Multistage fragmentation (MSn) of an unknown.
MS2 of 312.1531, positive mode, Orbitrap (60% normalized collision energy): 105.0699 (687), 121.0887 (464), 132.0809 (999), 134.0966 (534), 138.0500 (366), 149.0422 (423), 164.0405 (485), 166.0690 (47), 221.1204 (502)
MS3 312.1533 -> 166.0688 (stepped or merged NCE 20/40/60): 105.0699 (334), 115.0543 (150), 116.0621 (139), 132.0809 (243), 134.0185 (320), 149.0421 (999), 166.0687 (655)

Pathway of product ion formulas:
C18H22N3S+ -(C9H10N2)-> C9H12NS+
1. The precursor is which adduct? [M+H]+
2. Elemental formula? C18H21N3S
3. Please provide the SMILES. CCC1(c2ccccc2)NC(=S)N(c2ccc(C)c(C)c2)N1
